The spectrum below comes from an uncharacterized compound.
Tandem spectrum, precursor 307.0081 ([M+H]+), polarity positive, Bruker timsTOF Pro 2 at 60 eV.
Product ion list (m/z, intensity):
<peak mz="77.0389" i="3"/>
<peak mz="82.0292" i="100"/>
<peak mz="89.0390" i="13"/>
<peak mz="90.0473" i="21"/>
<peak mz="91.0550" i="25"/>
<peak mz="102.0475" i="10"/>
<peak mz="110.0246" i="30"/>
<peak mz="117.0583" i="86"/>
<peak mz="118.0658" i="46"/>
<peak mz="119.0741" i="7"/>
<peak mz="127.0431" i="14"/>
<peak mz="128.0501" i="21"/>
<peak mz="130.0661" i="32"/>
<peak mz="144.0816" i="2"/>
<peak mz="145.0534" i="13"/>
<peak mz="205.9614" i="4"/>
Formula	C13H11BrN2O2
Smiles	Cc1cc(C(=O)N2CCc3ccc(Br)cc32)on1
Name	6-bromo-1-(3-methyl-1,2-oxazole-5-carbonyl)-2,3-dihydro-1H-indole
